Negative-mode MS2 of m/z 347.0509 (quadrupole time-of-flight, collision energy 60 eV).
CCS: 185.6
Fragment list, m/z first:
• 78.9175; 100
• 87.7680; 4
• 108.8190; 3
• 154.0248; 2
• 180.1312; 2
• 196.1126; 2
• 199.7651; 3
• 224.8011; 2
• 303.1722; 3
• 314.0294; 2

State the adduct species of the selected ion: [M-H]-. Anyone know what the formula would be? C15H17BrN4O. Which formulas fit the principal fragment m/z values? 78.9175 Br-. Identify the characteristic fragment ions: 78.9175 = bromide. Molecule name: N-(3-bromophenyl)-1-(1H-pyrazole-4-carbonyl)piperidin-3-amine. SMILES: O=C(c1cn[nH]c1)N1CCCC(Nc2cccc(Br)c2)C1.
